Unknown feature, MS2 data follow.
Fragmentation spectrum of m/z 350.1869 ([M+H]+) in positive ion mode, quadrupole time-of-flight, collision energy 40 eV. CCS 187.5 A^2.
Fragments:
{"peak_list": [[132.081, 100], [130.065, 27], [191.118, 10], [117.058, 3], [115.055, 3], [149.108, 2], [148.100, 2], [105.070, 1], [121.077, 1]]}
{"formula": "C21H23N3O2", "groups": "amide, secondary amine, benzene ring", "smiles": "CC(=O)N1CCCc2cc(NC(=O)C3Cc4ccccc4CN3)ccc21"}
